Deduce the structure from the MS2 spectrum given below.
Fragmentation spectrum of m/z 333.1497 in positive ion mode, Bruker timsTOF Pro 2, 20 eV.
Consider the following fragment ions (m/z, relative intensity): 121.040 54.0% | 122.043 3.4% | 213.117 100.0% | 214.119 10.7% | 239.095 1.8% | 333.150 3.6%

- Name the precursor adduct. [M+H]+
- Top-ranked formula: C15H20N6OS
- Annotation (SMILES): CCc1nsc(N2CCCN(C(=O)Nc3cccnc3)CC2)n1
